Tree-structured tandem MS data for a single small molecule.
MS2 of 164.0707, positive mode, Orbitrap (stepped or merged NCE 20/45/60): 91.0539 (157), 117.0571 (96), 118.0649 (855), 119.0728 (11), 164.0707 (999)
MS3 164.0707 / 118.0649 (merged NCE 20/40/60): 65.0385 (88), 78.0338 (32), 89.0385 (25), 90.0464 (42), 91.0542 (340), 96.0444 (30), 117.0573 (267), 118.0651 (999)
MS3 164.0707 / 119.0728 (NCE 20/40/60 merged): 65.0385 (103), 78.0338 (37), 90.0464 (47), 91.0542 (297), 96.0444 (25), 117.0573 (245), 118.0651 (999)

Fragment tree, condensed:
C9H10NO2+, minus CH2O2 gives C8H8N+
C9H10NO2+, minus CHO2 gives C8H9N+
Adduct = [M+H]+
Formula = C9H9NO2
Smiles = O=C(O)C1Cc2cccnc2C1
